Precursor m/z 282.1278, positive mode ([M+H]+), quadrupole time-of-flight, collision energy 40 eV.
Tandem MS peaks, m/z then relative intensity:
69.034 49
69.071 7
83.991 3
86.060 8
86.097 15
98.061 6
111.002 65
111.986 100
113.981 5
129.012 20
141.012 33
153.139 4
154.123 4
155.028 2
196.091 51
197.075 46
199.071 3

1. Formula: C13H19N3O2S
2. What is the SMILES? CC(C)C(CNC(=O)C1CC1)NC(=O)c1cscn1
